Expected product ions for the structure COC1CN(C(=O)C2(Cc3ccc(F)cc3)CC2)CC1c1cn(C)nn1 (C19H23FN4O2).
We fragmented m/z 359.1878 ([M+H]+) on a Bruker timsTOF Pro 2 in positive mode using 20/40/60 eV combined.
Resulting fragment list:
    109.0456|997
    121.0457|81
    128.0627|42
    129.0709|99
    134.0538|113
    135.0613|94
    147.0617|79
    149.0773|762
    177.0721|668
    183.1256|37
    209.1044|66
    359.1880|999
CCS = 175.9
